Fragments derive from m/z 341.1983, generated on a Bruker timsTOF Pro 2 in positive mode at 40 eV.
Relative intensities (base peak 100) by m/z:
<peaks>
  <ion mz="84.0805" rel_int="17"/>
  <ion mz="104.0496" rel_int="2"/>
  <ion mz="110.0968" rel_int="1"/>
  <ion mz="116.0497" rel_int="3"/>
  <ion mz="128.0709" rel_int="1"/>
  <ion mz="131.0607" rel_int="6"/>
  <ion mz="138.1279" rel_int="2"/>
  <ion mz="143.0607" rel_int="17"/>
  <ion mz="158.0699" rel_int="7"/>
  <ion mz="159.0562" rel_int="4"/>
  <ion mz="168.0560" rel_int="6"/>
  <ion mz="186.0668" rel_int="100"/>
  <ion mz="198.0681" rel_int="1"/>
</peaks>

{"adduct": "[M+H]+", "neutral_mass": "340.1899", "precursor_ion": "C19H25N4O2+", "fragments": "186.0668 C10H8N3O+; 168.0560 C10H6N3+; 158.0699 C9H8N3+; 143.0607 C9H7N2+; 131.0607 C8H7N2+; 116.0497 C8H6N+; 84.0805 C5H10N+", "diagnostic_ions": "84.0805 = tetrahydropyridinium (piperidine type)", "formula": "C19H24N4O2", "rdbe": "10", "groups": "urea; benzene ring; piperidine; pyrazole", "smiles": "O=C(Nc1cnn(-c2ccccc2)c1)N1CCC(OC2CCC2)CC1"}
